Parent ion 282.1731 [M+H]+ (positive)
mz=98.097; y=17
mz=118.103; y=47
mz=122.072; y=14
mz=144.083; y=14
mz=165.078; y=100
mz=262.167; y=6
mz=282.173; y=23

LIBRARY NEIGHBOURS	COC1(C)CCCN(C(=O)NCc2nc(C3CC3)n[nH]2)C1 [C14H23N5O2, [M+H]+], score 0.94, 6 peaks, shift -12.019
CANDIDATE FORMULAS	C13H20FN5O (+2.3 ppm), C12H25ClFN3O (-4.2 ppm), C13H23N5S (-5.7 ppm), C14H29Cl2N (-6.7 ppm); 13 CHNOPSFCl formulas within 10 ppm
FORMULA	C13H20FN5O
PRECURSOR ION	C13H21FN5O+
FRAGMENTS	262.167 C13H20N5O+, 165.078 C7H9N4O+, 144.083 C7H11FNO+, 118.103 C6H13FN+, 98.097 C6H12N+
RDBE	6
SMILES	CC1(F)CCCN(C(=O)NCc2nc(C3CC3)n[nH]2)C1
INSTRUMENT	Bruker timsTOF Pro 2
COLLISION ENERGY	20 eV
CCS	165.9
